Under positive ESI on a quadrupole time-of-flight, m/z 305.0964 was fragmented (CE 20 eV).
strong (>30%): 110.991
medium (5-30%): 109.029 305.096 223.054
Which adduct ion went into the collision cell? [M+H]+. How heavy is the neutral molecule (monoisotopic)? 304.0882. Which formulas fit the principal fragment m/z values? 223.054 C10H11N2O2S+; 110.991 C5H3OS+; 109.029 C6H5O2+. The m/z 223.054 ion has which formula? C10H11N2O2S+. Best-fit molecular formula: C15H16N2O3S. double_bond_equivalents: 9. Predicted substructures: amide, piperazine, furan, thiophene. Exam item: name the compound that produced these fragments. 1-(5-methylfuran-2-carbonyl)-4-(thiophene-3-carbonyl)piperazine. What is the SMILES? Cc1ccc(C(=O)N2CCN(C(=O)c3ccsc3)CC2)o1.
